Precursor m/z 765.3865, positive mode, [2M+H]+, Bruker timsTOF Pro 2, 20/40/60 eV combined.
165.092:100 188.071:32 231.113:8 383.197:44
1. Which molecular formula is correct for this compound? C22H26N2O4
2. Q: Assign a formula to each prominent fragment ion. 383.197 C22H27N2O4+; 231.113 C13H15N2O2+; 188.071 C11H10NO2+; 165.092 C10H13O2+
3. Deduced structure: c1(OC)cc(CN(C)C(=O)c2ccc3c(c2)CCCC(=O)N3)c(C)cc1OC
4. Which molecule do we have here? N-[(4,5-dimethoxy-2-methylphenyl)methyl]-N-methyl-2-oxo-2,3,4,5-tetrahydro-1H-1-benzazepine-7-carboxamide
